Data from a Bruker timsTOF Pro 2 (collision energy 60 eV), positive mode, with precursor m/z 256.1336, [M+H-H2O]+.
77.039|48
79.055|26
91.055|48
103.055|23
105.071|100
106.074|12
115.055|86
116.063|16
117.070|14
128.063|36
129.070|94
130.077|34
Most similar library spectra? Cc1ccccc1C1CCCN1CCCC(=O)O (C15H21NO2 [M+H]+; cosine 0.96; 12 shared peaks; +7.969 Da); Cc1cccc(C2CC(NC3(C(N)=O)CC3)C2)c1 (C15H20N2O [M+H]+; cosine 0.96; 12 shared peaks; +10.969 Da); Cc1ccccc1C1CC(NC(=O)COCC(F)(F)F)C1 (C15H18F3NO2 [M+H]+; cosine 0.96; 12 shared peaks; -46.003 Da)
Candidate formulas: C8H21ClFN5O2 (+0.4 ppm), C16H19NO3 (+1.4 ppm), C11H22F3NOS (-1.9 ppm), C10H21F2NO5 (-6.9 ppm), C9H16FN7O2 (+7.1 ppm); 13 CHNOPSFCl formulas within 10 ppm
Give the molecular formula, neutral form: C16H19NO3
Any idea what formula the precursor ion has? C16H18NO2+
Q: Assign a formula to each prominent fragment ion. 129.070 C10H9+; 115.055 C9H7+; 105.071 C8H9+
Compound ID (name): 2-[2-(2-methylphenyl)pyrrolidine-1-carbonyl]cyclopropane-1-carboxylic acid
Structure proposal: Cc1ccccc1C1CCCN1C(=O)C1CC1C(=O)O
